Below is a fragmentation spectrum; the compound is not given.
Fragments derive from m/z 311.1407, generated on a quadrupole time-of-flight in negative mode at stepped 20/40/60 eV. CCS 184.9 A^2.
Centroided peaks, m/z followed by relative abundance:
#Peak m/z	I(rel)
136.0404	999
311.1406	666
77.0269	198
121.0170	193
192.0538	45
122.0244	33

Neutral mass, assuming [M-H]-: 311.1407 + 1.0073 = 312.1480 Da.
Against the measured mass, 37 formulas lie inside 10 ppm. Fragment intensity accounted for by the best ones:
C15H21FN2O4 -1.8 ppm, 100%
C18H20N2O3 +1.9 ppm, 100%
C13H21ClN6O +4.6 ppm, 100%
C12H21N6O2P +5.2 ppm, 100%
C11H17FN8O2 +6.8 ppm, 100%
Tie-break: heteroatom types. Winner C18H20N2O3 (+1.9 ppm, RDBE 10); runner-up C15H21FN2O4 needs more element kinds.
Fragment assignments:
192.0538 C9H8N2O3-, loss of C9H11
136.0404 C7H6NO2-, loss of C11H13NO
122.0244 C6H4NO2-, loss of C12H15NO
121.0170 C6H3NO2-, loss of C12H16NO
77.0269 C5H3N-, loss of C13H16NO3
Fragment-to-structure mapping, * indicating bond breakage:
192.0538 *CNC(=O)c1ccnc(C(=O)OC)c1
136.0404 *c1ccnc(C(=O)OC)c1
122.0244 *OC(=O)c1cc(*)ccn1
121.0170 *OC(=O)c1cc(*)ccn1
The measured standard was methyl 4-{[2-(3-methylphenyl)propyl]carbamoyl}pyridine-2-carboxylate (C18H20N2O3), SMILES COC(=O)c1cc(C(=O)NCC(C)c2cccc(C)c2)ccn1.
